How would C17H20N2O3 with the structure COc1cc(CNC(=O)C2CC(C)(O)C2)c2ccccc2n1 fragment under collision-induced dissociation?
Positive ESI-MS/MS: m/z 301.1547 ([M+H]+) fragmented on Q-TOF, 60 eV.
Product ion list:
m/z|Relative
115.0541|28
118.0652|33
128.0498|100
130.0654|53
141.0576|19
144.0775|47
145.0766|40
155.0611|19
160.0760|47
171.0567|19
173.0740|76
